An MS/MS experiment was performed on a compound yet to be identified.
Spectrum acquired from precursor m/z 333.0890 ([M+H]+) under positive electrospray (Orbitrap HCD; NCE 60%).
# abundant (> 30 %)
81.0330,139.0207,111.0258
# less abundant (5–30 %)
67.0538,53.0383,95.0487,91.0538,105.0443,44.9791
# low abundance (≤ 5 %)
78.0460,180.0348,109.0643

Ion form [M+H]+; neutral M computed as 333.0890 - 1.0073 = 332.0817.
formula_candidates=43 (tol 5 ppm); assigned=C16H16N2O4S; error=-4.1 ppm; rdbe=10
With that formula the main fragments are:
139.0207 C7H7OS+, loss of C9H10N2O3
111.0258 C6H7S+, loss of C10H10N2O4
91.0538 C7H7+, loss of C9H10N2O4S
81.0330 C5H5O+, loss of C11H12N2O3S
78.0460 C6H6+, loss of C10H11N2O4S
53.0383 C4H5+, loss of C12H12N2O4S
Bond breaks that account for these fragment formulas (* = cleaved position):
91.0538 *c1ccc(C)cc1
81.0330 *Cc1ccco1
78.0460 *c1ccc(*)cc1
Hence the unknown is Cc1ccc(S(=O)(=O)c2nc(C)oc2NCc2ccco2)cc1, corresponding to C16H16N2O4S.
